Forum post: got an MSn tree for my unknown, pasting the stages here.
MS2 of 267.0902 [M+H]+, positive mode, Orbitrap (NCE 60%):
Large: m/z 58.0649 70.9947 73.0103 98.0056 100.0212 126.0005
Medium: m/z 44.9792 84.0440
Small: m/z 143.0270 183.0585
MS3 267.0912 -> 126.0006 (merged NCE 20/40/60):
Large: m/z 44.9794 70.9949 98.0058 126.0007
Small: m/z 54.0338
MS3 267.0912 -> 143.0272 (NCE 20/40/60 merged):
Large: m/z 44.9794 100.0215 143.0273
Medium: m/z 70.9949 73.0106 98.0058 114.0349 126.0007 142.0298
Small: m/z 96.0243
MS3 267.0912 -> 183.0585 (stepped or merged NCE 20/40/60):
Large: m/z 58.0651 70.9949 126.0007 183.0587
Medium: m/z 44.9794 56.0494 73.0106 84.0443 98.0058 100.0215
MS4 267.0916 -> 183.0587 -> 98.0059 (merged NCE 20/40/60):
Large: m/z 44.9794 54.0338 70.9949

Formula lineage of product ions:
C11H15N4O2S+ -(C6H11N3O)-> C5H4NOS+
C11H15N4O2S+ -(C6H8N2O)-> C5H7N2OS+
C11H15N4O2S+ -(C3H4N2O)-> C8H11N2OS+ -(C4H7NO)-> C4H4NS+
Question: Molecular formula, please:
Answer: C11H14N4O2S
Question: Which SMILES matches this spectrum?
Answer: Cc1nc(C(C)(C)NC(=O)c2scnc2C)no1
